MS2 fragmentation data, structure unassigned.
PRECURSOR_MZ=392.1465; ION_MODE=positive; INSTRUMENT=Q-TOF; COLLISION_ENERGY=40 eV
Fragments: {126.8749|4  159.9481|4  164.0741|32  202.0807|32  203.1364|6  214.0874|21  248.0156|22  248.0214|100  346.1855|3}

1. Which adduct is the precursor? [M+H]+
2. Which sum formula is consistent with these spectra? C19H25N3O2S2
3. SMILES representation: CCN(CC(=O)NC(C)C)C(=O)c1c(-n2cccc2)sc2c1CCSC2
